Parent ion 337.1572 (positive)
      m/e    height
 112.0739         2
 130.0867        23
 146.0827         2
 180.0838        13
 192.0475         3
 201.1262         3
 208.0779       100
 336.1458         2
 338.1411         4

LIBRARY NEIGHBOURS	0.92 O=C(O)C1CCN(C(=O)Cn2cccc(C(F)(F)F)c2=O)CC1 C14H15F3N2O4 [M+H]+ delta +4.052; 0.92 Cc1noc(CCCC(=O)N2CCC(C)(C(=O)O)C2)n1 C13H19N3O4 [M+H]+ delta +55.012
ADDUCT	[M+H]+
NEUTRAL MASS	336.1485
CANDIDATE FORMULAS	C12H24F4N2O2S (+1.4 ppm), C17H27ClF2S (+2.7 ppm), C17H21FN2O4 (+4.1 ppm), C10H24N8OS2 (-4.5 ppm), C18H22F2N2S (+8.2 ppm); 52 CHNOPSFCl formulas within 10 ppm
FORMULA	C17H21FN2O4
RDBE	8
SMILES	CN(CC(=O)N1CCCC(C(=O)O)C1)C(=O)Cc1cccc(F)c1
NAME	1-{2-[2-(3-fluorophenyl)-N-methylacetamido]acetyl}piperidine-3-carboxylic acid
INSTRUMENT	Bruker timsTOF Pro 2
COLLISION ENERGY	20 eV
CCS	242.5
